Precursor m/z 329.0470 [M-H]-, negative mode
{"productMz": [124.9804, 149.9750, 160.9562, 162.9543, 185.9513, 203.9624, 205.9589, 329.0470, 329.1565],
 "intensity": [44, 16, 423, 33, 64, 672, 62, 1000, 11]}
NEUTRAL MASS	330.0538
FORMULA	C14H16Cl2N2O3
PRECURSOR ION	C14H15Cl2N2O3-
SMILES	O=C(NCCC(=O)N1CCCC1)c1ccc(Cl)c(Cl)c1O
INSTRUMENT	Bruker timsTOF Pro 2
COLLISION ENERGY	stepped 20/40/60 eV
CCS	169.1
